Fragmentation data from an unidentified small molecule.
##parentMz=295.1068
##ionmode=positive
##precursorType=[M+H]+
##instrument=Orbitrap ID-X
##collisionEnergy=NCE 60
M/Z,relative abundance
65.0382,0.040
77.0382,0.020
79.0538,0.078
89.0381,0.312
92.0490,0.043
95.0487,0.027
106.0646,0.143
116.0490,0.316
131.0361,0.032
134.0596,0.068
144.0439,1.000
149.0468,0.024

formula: C17H14N2O3
smiles: O=C(NC(C(=O)O)c1ccccc1)c1cc2ccccc2[nH]1
